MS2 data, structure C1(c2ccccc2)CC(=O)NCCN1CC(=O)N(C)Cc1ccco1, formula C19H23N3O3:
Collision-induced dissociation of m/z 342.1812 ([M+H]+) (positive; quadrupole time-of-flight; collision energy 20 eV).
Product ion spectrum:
strong (>30%): 81.034 174.092 231.113 324.171 342.182
medium (5-30%): 131.050 170.093 203.118 238.119 300.172
weak (<5%): 212.140
